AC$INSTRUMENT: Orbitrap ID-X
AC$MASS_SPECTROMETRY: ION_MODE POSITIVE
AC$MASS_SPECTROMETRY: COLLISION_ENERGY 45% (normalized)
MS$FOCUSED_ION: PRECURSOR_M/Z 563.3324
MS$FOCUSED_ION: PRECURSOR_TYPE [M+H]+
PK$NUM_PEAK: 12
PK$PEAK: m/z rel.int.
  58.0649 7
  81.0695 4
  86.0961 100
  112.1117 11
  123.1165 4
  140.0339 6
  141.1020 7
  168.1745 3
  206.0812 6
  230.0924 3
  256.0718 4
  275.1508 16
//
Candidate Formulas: C22H49F2N6O4PS (+1.7 ppm), C23H46N8O6S (-1.7 ppm), C25H49F3N2O6S (-2.2 ppm), C31H42N6O4 (-2.9 ppm); 120 CHNOPSFCl formulas within 5 ppm
Formula: C31H42N6O4
Fragments: 275.1508 C14H19N4O2+; 256.0718 C13H10N3O3+; 141.1020 C7H13N2O+; 123.1165 C9H15+; 112.1117 C7H14N+; 86.0961 C5H12N+; 81.0695 C6H9+; 58.0649 C3H8N+
Smiles: C1C(Oc2ccc(C(=O)Nc3ccc(NC(=O)Nc4cc(C(C)(C)C)on4)cc3)nc2)CC(C)(C)N(CC)C1(C)C
